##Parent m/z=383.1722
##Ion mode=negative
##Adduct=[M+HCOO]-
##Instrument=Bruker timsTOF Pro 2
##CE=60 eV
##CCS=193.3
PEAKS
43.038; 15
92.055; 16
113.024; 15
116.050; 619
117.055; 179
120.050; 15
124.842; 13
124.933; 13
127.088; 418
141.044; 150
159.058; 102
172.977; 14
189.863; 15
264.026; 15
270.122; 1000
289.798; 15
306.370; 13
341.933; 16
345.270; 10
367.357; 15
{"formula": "C19H22N4O2", "smiles": "N#CCCCn1cc(C(=O)N2CCC(CC(N)=O)C2)c2ccccc21", "name": "2-{1-[1-(3-cyanopropyl)-1H-indole-3-carbonyl]pyrrolidin-3-yl}acetamide"}
